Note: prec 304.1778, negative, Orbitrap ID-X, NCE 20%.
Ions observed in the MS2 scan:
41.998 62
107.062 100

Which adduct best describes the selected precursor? [M-H]-. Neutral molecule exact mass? 305.1852. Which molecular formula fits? C15H23N5O2. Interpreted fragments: 107.062 C6H7N2-, 41.998 CNO-. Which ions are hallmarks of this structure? 41.998 = cyanate. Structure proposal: CNC(=O)CN1CCC(NC(=O)Nc2ccnc(C)c2)CC1.
